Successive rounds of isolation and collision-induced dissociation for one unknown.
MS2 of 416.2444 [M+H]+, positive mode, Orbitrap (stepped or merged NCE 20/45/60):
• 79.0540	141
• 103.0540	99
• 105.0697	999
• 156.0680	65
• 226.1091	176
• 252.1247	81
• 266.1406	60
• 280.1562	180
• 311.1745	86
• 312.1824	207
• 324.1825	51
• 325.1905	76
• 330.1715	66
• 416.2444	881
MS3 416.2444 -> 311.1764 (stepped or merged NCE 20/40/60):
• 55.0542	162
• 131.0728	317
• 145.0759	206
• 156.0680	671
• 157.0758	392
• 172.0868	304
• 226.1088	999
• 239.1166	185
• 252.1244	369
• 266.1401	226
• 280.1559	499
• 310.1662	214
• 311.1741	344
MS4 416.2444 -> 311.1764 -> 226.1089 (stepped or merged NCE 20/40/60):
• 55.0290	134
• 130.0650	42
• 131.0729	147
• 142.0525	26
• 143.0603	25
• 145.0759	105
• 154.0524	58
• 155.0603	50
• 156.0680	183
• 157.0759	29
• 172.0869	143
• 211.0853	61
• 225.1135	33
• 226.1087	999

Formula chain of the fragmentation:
C25H30N5O+ -(C8H9)-> C17H21N5O+ -(C5H9O)-> C12H12N5+
1. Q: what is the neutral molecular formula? C25H29N5O
2. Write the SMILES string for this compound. C1CN(c2nnc(-c3cn(C)c4ccccc34)n2CCc2ccccc2)CC1COC
